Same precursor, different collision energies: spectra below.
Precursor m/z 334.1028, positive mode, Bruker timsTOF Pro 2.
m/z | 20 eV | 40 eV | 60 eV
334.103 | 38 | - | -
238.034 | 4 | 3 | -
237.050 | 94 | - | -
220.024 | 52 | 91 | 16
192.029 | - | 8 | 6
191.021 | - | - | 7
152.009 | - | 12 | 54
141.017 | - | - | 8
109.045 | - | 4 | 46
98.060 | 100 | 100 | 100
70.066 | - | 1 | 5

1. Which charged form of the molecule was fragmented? [M+H]+
2. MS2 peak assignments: 237.050 C11H10FN2OS+, 220.024 C11H7FNOS+, 109.045 C7H6F+, 98.060 C5H8NO+
3. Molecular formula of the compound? C16H16FN3O2S
4. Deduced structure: n1c(C(=O)NC2CC(=O)N(C)C2)csc1Cc1ccccc1F
